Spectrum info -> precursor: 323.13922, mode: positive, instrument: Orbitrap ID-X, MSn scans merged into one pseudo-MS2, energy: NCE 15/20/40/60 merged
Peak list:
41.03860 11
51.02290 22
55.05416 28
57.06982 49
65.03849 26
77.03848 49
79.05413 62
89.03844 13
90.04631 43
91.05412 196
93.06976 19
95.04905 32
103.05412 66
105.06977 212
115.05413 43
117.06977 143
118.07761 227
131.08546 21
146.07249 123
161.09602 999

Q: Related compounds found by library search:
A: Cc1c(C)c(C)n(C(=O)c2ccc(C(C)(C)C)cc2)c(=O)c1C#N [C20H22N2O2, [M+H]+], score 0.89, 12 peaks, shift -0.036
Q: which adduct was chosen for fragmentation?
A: [M+H]+
Q: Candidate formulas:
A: C19H18N2O3 (+0.6 ppm), C13H24Cl2N4O (-2.4 ppm), C15H22F3O2P (+3.1 ppm); 24 CHNOPSFCl formulas within 5 ppm
Q: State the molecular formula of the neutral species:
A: C19H18N2O3
Q: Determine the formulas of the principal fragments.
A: 161.09602 C11H13O+; 118.07761 C9H10+; 91.05412 C7H7+
Q: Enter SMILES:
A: CC(C)(C)c1ccc(C(=O)NN2C(=O)c3ccccc3C2=O)cc1
